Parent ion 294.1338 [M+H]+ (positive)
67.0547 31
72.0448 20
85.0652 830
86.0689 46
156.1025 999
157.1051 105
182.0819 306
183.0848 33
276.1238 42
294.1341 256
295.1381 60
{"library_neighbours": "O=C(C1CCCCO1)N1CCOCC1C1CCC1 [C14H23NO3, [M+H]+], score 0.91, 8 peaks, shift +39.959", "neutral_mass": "293.1263", "candidate_formulas": "C15H19NO5 (+0.7 ppm), C13H21F2NO2S (+1.4 ppm), C9H20N5O4P (+4.2 ppm), C13H16FN5O2 (-7.8 ppm); 23 CHNOPSFCl formulas within 10 ppm", "formula": "C15H19NO5", "fragments": "276.1238 C15H18NO4+, 182.0819 C9H12NO3+, 156.1025 C8H14NO2+, 85.0652 C5H9O+, 67.0547 C5H7+", "name": "4-{2-[(oxan-2-yl)formamido]ethoxy}benzoic acid", "smiles": "O=C(O)c1ccc(OCCNC(=O)C2CCCCO2)cc1", "instrument": "Bruker timsTOF Pro 2", "collision_energy": "20 eV", "ccs": "173.3"}
